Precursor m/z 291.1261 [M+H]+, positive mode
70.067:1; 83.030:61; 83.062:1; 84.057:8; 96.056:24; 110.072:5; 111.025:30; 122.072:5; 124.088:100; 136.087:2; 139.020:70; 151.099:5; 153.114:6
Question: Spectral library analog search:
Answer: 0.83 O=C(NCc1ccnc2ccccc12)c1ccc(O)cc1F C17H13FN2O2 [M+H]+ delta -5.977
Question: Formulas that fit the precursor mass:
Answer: C13H22O5S (+0.1 ppm), C14H15FN4O2 (+3.2 ppm), C14H18N4OS (-4.5 ppm), C9H18N6O3S (+9.4 ppm); 29 CHNOPSFCl formulas within 10 ppm
Question: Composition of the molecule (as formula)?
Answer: C14H15FN4O2
Question: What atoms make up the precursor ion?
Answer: C14H16FN4O2+
Question: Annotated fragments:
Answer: 139.020 C7H4FO2+; 111.025 C6H4FO+; 83.030 C5H4F+
Question: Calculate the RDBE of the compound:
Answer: 9
Question: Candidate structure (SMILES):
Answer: Cc1nc(C2CCN(C(=O)c3ccc(F)cc3O)C2)n[nH]1
Question: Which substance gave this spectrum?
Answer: 5-fluoro-2-[3-(5-methyl-1H-1,2,4-triazol-3-yl)pyrrolidine-1-carbonyl]phenol
Question: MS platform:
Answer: Bruker timsTOF Pro 2
Question: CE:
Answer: 60 eV
Question: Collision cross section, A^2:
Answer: 165.2
